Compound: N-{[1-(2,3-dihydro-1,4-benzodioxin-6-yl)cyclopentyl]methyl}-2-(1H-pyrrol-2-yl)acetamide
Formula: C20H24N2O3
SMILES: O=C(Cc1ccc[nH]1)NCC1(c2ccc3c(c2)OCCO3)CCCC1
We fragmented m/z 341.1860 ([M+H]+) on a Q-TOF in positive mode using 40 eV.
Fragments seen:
{80.049:23 C5H6N+;81.070:8 C6H9+;98.097:5 C6H12N+;108.045:5 C6H6NO+;121.065:2 C8H9O+;123.045:2 C7H7O2+;125.072:2 C6H9N2O+;149.060:100 C9H9O2+;175.075:2 C11H11O2+}
Ion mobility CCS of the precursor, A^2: 180.6
